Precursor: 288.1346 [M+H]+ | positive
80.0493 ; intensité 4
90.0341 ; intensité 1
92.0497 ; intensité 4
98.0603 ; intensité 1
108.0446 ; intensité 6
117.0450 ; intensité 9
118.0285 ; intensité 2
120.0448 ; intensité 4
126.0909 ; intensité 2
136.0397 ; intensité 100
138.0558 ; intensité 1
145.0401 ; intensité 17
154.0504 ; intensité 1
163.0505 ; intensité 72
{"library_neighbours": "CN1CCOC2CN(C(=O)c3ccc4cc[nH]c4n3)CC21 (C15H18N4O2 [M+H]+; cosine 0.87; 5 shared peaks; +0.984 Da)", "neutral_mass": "287.1270", "candidate_formulas": "C15H17N3O3 (+1.2 ppm), C9H23Cl2N5O (-2.2 ppm), C10H18ClN7O (+4.1 ppm), C9H19F2N3O5 (-6.8 ppm); 29 CHNOPSFCl formulas within 10 ppm", "formula": "C15H17N3O3", "fragments": "163.0505 C8H7N2O2+; 145.0401 C8H5N2O+; 136.0397 C7H6NO2+; 117.0450 C7H5N2+; 108.0446 C6H6NO+", "smiles": "C1(=O)CC(COC(=O)c2ccn3cncc3c2)CN1CC", "instrument": "Bruker timsTOF Pro 2", "collision_energy": "40 eV", "ccs": "168.0"}
